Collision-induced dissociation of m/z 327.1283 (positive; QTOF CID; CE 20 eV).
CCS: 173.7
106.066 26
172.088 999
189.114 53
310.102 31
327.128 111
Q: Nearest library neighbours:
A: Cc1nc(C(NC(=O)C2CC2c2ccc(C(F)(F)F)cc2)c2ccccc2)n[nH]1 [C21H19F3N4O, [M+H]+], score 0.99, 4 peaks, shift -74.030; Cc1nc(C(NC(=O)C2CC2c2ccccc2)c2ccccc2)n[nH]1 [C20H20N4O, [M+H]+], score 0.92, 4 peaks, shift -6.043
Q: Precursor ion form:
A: [M+H]+
Q: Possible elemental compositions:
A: C14H25ClFO3P (-1.1 ppm), C17H18N4OS (+2.7 ppm), C13H24ClFN2O2S (-6.4 ppm); 53 CHNOPSFCl formulas within 10 ppm
Q: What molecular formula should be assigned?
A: C17H18N4OS
Q: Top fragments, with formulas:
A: 310.102 C17H16N3OS+; 189.114 C10H13N4+; 172.088 C10H10N3+
Q: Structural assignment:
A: Cc1nc(C(NC(=O)CCc2ccsc2)c2ccccc2)n[nH]1
Q: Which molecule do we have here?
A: N-[(5-methyl-1H-1,2,4-triazol-3-yl)(phenyl)methyl]-3-(thiophen-3-yl)propanamide
